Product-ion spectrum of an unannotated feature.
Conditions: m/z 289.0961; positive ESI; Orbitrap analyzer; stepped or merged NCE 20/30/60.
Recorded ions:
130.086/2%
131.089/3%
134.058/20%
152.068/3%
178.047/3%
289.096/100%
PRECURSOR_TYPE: [M+Na]+. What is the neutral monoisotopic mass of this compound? 266.1067. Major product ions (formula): 152.068 C6H11NNaO2+; 134.058 C6H9NNaO+. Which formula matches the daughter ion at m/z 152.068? C6H11NNaO2+. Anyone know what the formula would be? C13H15FN2O3. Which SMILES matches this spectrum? O=C(O)C1CCCN(C(=O)Nc2ccccc2F)C1.
